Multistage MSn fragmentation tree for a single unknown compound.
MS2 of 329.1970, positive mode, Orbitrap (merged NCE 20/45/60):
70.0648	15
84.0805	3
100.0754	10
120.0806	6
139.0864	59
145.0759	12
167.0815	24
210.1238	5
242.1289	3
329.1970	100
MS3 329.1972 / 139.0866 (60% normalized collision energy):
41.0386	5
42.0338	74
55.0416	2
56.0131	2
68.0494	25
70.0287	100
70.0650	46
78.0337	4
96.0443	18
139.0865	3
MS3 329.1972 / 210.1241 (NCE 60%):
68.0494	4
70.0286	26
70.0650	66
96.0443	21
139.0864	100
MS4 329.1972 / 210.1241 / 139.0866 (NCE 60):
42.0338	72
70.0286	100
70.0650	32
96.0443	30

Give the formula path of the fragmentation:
C18H25N4O2+, minus C11H14N2O gives C7H11N2O+
C18H25N4O2+, minus C8H9N gives C10H16N3O2+, minus C3H5NO gives C7H11N2O+
1. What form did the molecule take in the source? [M+H]+
2. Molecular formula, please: C18H24N4O2
3. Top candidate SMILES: O=C1C2CCCN2C(=O)N1CCN1CCN(c2ccccc2)CC1
